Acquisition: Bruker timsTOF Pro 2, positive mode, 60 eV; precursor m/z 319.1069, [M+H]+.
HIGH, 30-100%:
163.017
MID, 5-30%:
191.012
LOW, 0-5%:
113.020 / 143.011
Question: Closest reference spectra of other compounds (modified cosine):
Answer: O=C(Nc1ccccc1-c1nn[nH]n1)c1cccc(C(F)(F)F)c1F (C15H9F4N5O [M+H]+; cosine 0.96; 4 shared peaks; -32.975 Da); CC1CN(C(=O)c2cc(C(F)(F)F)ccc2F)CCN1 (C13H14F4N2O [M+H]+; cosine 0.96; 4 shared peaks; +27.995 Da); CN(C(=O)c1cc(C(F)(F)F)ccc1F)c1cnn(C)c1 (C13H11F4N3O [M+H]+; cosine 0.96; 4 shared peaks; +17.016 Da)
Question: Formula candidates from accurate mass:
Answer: C14H14F4N2O2 (+1.5 ppm), C14H17F3N2OS (-5.5 ppm), C9H17F3N4O3S (+7.2 ppm); 68 CHNOPSFCl formulas within 10 ppm
Question: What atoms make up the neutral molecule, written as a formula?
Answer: C14H14F4N2O2
Question: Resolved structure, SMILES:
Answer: c1c(F)ccc(C(=O)N2CC(C)C(C(N)=O)C2)c1C(F)(F)F
